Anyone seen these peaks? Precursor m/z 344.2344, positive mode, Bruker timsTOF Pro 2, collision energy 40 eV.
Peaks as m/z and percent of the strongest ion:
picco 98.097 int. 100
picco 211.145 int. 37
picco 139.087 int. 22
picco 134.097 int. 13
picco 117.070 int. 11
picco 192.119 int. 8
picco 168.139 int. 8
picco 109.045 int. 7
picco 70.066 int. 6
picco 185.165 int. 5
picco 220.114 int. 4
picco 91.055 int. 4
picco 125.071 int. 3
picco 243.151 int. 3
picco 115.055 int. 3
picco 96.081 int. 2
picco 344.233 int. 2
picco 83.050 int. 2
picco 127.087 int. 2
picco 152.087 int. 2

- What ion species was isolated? [M+H]+
- Provide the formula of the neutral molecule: C20H29N3O2
- What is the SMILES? C1CN(CC2CCOC2)CCC1NC(=O)NC1CC1c1ccccc1
